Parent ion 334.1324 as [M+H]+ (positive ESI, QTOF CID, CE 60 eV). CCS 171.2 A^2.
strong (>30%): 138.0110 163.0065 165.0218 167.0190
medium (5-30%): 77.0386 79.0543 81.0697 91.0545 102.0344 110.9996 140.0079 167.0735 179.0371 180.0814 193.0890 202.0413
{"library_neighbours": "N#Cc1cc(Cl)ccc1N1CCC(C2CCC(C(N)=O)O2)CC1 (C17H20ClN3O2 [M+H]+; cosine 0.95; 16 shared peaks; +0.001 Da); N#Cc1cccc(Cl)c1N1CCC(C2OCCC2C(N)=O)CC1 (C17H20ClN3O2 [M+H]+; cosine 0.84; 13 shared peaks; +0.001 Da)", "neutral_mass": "333.1244", "candidate_formulas": "C17H20ClN3O2 (+2.2 ppm), C11H21F2NO8 (+4.8 ppm), C14H21ClF5N (-9.4 ppm), C11H19N5O7 (-10.0 ppm); 59 CHNOPSFCl formulas within 10 ppm", "formula": "C17H20ClN3O2", "fragments": "165.0218 C8H6ClN2+; 163.0065 C8H4ClN2+; 138.0110 C7H5ClN+", "rdbe": "9", "smiles": "N#Cc1ccc(Cl)cc1N1CCC(C2CCC(C(N)=O)O2)CC1", "name": "(2R,5S)-5-[1-(5-chloro-2-cyanophenyl)piperidin-4-yl]oxolane-2-carboxamide"}
